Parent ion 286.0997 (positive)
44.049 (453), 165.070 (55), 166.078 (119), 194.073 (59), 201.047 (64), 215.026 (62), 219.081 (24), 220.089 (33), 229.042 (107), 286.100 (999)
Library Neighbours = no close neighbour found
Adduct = [M+H]+
Formula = C17H16ClNO
Class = Organoheterocyclic compounds > Benzoxepines > Dibenzoxepines
Smiles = CN1CC2c3ccccc3Oc3ccc(Cl)cc3C2C1
Name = Asenapine
Instrument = Orbitrap ID-X
Collision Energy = NCE 20/45/60 merged
